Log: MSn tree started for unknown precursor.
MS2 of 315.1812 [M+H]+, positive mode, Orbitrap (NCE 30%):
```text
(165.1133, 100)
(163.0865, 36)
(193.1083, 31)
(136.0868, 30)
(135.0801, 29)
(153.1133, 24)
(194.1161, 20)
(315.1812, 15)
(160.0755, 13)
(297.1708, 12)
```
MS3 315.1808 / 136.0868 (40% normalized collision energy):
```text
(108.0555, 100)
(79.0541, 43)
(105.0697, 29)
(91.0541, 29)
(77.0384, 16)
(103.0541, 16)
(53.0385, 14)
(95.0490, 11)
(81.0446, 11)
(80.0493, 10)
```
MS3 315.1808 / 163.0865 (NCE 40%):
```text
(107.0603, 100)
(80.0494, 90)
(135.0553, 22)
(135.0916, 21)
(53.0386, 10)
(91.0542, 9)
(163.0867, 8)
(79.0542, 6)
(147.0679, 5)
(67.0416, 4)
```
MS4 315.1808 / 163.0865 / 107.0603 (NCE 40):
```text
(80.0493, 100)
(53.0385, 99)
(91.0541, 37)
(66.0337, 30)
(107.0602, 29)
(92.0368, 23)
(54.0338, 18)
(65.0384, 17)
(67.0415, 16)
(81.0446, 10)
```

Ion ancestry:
C17H23N4O2+, minus C10H13NO2 gives C7H10N3+
C17H23N4O2+, minus C8H12N2O gives C9H11N2O+, minus C3H4O gives C6H7N2+
Identify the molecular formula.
C17H22N4O2
Candidate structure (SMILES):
CCn1cc(C=NNC(=O)COc2cccc(C)c2C)c(C)n1
